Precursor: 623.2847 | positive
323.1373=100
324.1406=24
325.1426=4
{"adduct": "[2M+Na]+", "formula": "C17H20N2O3", "precursor_ion": "C34H40N4NaO6+", "instrument": "Bruker timsTOF Pro 2", "collision_energy": "40 eV", "ccs": "246.6"}
